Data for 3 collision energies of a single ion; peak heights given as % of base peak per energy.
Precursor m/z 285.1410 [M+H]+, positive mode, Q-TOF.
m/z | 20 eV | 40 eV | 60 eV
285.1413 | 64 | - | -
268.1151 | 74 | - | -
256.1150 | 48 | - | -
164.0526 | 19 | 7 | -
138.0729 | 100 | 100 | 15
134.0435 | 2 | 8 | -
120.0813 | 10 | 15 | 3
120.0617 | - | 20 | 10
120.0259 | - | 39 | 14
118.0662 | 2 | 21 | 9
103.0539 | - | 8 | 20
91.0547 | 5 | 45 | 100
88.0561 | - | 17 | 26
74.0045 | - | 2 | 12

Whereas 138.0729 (C5H10F2NO+) is the most intense fragment under gentle conditions, 91.0547 (C7H7+) prevails under harsh ones.
fragments	268.1151 C14H16F2NO2+, 256.1150 C13H16F2NO2+, 164.0526 C6H8F2NO2+, 138.0729 C5H10F2NO+, 120.0813 C8H10N+, 120.0617 C5H8F2N+, 120.0259 C4H4F2NO+, 118.0662 C5H9FNO+
formula	C14H18F2N2O2
smiles	C1OCCN(C(=O)C(CN)c2ccccc2)CC1(F)F
